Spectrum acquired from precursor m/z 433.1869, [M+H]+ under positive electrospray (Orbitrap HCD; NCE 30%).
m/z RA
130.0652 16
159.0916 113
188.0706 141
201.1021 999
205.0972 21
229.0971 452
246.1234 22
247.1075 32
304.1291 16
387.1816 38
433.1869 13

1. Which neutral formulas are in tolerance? C16H34ClFN4O2S2 (+0.1 ppm), C24H24N4O4 (-0.3 ppm), C25H25FN4S (+2.8 ppm), C17H35ClFN2O3PS (+4.1 ppm); 83 CHNOPSFCl formulas within 5 ppm
2. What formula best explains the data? C24H24N4O4
3. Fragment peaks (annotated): 387.1816 C23H23N4O2+; 247.1075 C13H15N2O3+; 229.0971 C13H13N2O2+; 201.1021 C12H13N2O+; 188.0706 C11H10NO2+; 159.0916 C10H11N2+
4. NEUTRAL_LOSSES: CH2O2 (formic acid (or H2O + CO)) to 387.1816
5. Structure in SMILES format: COc1ccc(-c2n[nH]c(C)c2CC(=O)NC(Cc2c[nH]c3ccccc23)C(=O)O)cc1
